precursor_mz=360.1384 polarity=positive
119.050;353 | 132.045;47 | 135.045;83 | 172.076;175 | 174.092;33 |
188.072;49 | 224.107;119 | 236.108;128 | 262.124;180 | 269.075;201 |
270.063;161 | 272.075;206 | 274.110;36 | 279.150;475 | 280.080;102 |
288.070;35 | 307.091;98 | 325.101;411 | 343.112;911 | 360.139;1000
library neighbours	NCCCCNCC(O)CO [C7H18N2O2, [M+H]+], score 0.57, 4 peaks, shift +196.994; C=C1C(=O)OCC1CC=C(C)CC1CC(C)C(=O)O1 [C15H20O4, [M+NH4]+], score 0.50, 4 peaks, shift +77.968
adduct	[M+H]+
neutral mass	359.1304
candidate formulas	C18H21N3O3S (+2.1 ppm), C16H26NO4PS (-2.5 ppm), C13H22ClN7OS (+4.5 ppm), C13H19F2N7OS (-8.0 ppm); 79 CHNOPSFCl formulas within 10 ppm
formula	C18H21N3O3S
fragments	343.112 C18H19N2O3S+, 325.101 C18H17N2O2S+, 272.075 C15H14NO2S+, 269.075 C15H13N2OS+, 119.050 C8H7O+
smiles	Cc1ccc(NC(=O)c2cccc(CN)c2)cc1S(=O)(=O)NC1CC1
instrument	Bruker timsTOF Pro 2
collision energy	20 eV
ccs	181.7
